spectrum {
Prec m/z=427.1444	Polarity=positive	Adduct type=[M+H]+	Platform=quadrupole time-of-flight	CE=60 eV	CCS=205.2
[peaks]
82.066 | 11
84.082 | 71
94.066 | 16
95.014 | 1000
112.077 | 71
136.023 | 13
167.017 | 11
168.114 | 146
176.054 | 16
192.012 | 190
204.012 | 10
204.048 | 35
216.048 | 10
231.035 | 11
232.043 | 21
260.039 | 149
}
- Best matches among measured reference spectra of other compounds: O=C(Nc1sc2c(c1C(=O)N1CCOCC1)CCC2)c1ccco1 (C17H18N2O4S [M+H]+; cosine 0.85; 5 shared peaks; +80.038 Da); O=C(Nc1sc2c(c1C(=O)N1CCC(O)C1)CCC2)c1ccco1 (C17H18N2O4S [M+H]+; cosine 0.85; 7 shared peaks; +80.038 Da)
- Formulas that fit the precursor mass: C21H22N4O4S (+2.2 ppm), C28H23ClO2 (-3.6 ppm), C23H29Cl2FS (+4.7 ppm), C14H23FN4O10 (-6.3 ppm); 227 CHNOPSFCl formulas within 10 ppm
- Elemental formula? C21H22N4O4S
- Any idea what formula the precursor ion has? C21H23N4O4S+
- Which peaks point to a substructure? 84.082 = tetrahydropyridinium (piperidine type)
- Give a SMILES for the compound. Cc1noc(C2CCN(C(=O)c3c(NC(=O)c4ccco4)sc4c3CCC4)CC2)n1
